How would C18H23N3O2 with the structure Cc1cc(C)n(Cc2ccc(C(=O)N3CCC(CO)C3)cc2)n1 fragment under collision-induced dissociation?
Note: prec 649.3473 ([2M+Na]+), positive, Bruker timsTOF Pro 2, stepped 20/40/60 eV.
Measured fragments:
strong (>30%): 336.168 [C18H23N3NaO2+]
medium (5-30%): 95.061 [C5H7N2+] 174.105
